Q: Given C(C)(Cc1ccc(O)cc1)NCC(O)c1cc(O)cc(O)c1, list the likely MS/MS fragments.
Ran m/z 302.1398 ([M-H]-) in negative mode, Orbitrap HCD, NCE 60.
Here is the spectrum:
strong (>30%): 69.0341 97.0290 137.0239
medium (5-30%): 41.0029 57.0342 65.0392 67.0184 93.0341 95.0134 95.0498 109.0291 110.0244 111.0449 121.0290 138.0318 139.0395
